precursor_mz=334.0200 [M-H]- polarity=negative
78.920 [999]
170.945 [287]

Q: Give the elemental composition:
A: C14H14BrN3O2
Q: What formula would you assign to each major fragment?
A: 170.945 C6H4BrO-, 78.920 Br-
Q: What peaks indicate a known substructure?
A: 78.920 = bromide
Q: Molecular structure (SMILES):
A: O=C(COc1ccc(Br)cc1)Nc1cc(C2CC2)n[nH]1
Q: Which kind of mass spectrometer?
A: Bruker timsTOF Pro 2
Q: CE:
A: 60 eV
Q: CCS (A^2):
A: 175.5
